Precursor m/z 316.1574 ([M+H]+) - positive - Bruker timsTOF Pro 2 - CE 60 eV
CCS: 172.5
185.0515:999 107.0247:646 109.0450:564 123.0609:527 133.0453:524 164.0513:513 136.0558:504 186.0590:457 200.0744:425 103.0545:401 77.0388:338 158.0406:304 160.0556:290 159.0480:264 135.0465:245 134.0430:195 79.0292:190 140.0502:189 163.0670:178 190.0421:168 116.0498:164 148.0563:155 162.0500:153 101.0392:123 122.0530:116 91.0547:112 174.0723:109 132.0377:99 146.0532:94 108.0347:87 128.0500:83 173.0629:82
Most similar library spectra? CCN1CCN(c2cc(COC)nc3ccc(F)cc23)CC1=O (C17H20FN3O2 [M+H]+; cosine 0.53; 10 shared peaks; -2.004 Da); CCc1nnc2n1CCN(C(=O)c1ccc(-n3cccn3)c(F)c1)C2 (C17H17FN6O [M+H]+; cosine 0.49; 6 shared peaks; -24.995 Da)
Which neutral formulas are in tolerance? C16H18FN5O (+1.9 ppm), C9H26N5O3PS (+2.3 ppm), C8H25N7O2S2 (-3.1 ppm), C12H24ClF2N3O2 (-7.6 ppm), C13H22FN5OS (-8.8 ppm); 34 CHNOPSFCl formulas within 10 ppm
Elemental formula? C16H18FN5O
Fragment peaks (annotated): 133.0453 C9H6F+, 123.0609 C8H8F+, 109.0450 C7H6F+
Total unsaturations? 10
Please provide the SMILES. Cc1noc2ncnc(NCc3ccc(F)c(CN(C)C)c3)c12
